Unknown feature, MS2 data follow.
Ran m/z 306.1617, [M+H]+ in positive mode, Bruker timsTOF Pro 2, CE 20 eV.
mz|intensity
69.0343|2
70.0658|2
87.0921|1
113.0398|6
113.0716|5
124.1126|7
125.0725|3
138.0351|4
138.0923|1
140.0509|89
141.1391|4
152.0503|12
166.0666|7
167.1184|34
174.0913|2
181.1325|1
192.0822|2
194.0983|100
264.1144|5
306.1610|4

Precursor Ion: C16H21FN3O2+
Formula: C16H20FN3O2
Rdbe: 8
Smiles: CCCc1noc(CNc2cc(F)ccc2OCC2CC2)n1
